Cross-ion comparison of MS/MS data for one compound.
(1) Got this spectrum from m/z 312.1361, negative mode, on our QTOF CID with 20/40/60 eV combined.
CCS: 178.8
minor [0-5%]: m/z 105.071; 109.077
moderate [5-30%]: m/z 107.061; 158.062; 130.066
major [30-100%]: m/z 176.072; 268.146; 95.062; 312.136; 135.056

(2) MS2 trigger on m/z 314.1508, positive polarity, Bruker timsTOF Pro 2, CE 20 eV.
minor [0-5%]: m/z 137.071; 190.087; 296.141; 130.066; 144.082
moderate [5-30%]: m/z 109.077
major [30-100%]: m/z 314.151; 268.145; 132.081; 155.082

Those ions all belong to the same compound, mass 313.1434 from 312.1361 as [M-H]-; 313.1435 from 314.1508 as [M+H]+.
Formula: C17H19N3O3
Fragments: from the [M-H]- precursor, 268.146 C16H18N3O-, 176.072 C10H10NO2-, 135.056 C7H7N2O-, 107.061 C6H7N2-, 95.062 C5H7N2-
Smiles: Cc1cc(C)n(CC(=O)N2Cc3ccccc3CC2C(=O)O)n1
Name: 2-[2-(3,5-dimethyl-1H-pyrazol-1-yl)acetyl]-1,2,3,4-tetrahydroisoquinoline-3-carboxylic acid
